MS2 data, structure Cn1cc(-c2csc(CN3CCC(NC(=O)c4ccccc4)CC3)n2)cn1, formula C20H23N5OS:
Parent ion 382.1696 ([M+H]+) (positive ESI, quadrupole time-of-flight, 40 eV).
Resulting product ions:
ProductMz: 105.034 174.092 178.044 217.134 138.025 77.039 188.107 96.081 82.065 180.040
int: 999 937 425 341 271 59 40 27 24 23
Ion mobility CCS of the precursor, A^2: 195.4
